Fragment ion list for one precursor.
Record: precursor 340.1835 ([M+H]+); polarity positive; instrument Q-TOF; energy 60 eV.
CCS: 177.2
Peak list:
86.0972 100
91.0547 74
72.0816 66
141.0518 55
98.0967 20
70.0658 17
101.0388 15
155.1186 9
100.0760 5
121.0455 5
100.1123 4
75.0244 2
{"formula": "C17H23F2N3O2", "smiles": "CCCN1CCCN(C(=O)NCc2ccc(C(F)F)cc2)CC1=O", "name": "N-{[4-(difluoromethyl)phenyl]methyl}-3-oxo-4-propyl-1,4-diazepane-1-carboxamide"}
